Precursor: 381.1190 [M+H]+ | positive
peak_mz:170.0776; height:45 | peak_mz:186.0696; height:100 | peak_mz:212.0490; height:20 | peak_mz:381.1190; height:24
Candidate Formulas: C17H18F2N4O2S (-0.3 ppm), C11H26ClFN4O3S2 (-0.4 ppm), C10H18FN8O5P (-1.2 ppm), C10H21ClF3N6O2P (+3.4 ppm), C14H24F4O3S2 (+3.7 ppm); 73 CHNOPSFCl formulas within 5 ppm
Formula: C17H18F2N4O2S
Smiles: O=C(Nc1nnc(C2CCOCC2)s1)NC1CC1c1c(F)cccc1F
Instrument: Orbitrap ID-X
Collision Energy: 20% (normalized)
